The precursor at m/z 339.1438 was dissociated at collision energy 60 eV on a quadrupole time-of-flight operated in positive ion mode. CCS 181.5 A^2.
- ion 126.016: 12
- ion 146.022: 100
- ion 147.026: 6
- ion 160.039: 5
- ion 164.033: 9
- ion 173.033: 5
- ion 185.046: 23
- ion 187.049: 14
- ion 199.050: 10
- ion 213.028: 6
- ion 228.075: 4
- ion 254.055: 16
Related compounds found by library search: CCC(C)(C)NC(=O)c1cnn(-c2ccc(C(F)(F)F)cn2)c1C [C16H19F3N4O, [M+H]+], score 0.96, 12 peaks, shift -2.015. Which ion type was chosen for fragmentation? [M+H]+. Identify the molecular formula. C16H17F3N4O. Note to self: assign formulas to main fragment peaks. 254.055 C11H7F3N3O+, 228.075 C10H9F3N3+, 146.022 C6H3F3N+. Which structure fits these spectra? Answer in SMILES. Cc1c(C(=O)NC2CCCC2)cnn1-c1ccc(C(F)(F)F)cn1.
